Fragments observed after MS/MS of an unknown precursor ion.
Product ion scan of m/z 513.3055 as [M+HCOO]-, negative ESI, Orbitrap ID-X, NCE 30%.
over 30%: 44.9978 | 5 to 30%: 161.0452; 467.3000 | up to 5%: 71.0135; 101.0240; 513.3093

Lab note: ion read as [M+HCOO]-, so M = 513.3055 - 44.9982 = 468.3073 Da.
The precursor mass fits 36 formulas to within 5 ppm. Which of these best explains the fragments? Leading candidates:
C27H45FO3S -0.1 ppm, 100%
C23H36N10O -0.1 ppm, 100%
C25H47F3S2 +0.4 ppm, 100%
C24H43F3O5 +2.2 ppm, 100%
C26H44O7 -3.0 ppm, 100%
Fragment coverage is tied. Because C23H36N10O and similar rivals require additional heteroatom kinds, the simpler C26H44O7 is chosen (-3.0 ppm; RDBE 5).
Main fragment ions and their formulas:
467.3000 C26H43O7-, loss of formic acid from the adduct (CH2O2)
161.0452 C6H9O5-, loss of C21H36O4
101.0240 C4H5O3-, loss of C23H40O6
44.9978 CHO2-, loss of C26H44O7
Give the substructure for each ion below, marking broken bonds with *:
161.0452 *C1OC(CO)C(O)C(O)C1O
101.0240 *C(O)C(O)C(*)CO
Natural-product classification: Terpenoids / Diterpenoids
Match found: C26H44O7 / CC1(O)CC23CCC4C(C)(C)C(OC5OC(CO)C(O)C(O)C5O)CCC4(C)C2CCC1C3
